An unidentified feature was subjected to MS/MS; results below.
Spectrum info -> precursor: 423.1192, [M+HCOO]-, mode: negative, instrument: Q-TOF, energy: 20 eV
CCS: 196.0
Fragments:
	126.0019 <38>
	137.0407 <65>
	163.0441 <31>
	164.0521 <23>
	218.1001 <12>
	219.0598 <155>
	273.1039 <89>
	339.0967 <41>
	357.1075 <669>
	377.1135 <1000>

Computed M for [M+HCOO]-: 423.1192 - 44.9982 = 378.1210
139 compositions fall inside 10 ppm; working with C19H20F2N2O2S (-0.9 ppm; RDBE 10).
Working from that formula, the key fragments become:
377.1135 C19H19F2N2O2S-, loss of formic acid from the adduct (CH2O2)
357.1075 C19H18FN2O2S-, loss of CH3FO2
339.0967 C19H16FN2OS-, loss of CH5FO3
273.1039 C15H14FN2O2-, loss of C5H7FO2S
219.0598 C11H11N2OS-, loss of C9H10F2O3
126.0019 C5H4NOS-, loss of C15H17F2NO3
Substructures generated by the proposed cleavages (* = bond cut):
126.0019 *N(*)C(=O)c1cccs1
Match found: C19H20F2N2O2S / CC(NC(=O)C1CCCN(C(=O)c2cccs2)C1)c1ccc(F)cc1F
